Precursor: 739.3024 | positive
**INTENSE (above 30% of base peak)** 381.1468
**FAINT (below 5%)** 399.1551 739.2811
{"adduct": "[2M+Na]+", "formula": "C19H23ClN4O", "rdbe": "10", "instrument": "Bruker timsTOF Pro 2", "collision_energy": "stepped 20/40/60 eV", "ccs": "286.9"}
